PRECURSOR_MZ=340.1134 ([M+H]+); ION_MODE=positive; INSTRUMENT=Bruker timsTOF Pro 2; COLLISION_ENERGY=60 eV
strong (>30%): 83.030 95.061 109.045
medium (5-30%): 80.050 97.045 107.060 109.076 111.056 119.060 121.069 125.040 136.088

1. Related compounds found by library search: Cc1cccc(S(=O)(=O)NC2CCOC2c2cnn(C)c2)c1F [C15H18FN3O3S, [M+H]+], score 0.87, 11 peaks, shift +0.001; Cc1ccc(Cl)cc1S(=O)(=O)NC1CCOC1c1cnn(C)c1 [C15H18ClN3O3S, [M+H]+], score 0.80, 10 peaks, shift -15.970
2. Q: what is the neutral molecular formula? C15H18FN3O3S
3. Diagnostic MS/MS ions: 109.045 = fluorobenzyl
4. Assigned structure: Cc1ccc(S(=O)(=O)NC2CCOC2c2cnn(C)c2)c(F)c1
